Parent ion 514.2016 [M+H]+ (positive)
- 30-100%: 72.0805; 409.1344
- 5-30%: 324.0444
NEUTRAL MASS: 513.1947
FORMULA: C27H27N7O2S
SMILES: n12c(sc3ccccc31)c(C(=O)NCc1cnc(C)cn1)c(=O)c1ccc(N3CCCN(C)CC3)nc12
INSTRUMENT: Orbitrap ID-X
COLLISION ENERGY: NCE 60%
